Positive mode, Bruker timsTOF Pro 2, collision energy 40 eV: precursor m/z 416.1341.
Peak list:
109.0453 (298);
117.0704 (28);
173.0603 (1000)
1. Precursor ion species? [M+H]+
2. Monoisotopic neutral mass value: 415.1254
3. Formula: C22H22FNO4S
4. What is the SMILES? c1cc2oc(C(=O)N(Cc3cccc(F)c3)C3CCS(=O)(=O)C3)c(C)c2cc1C
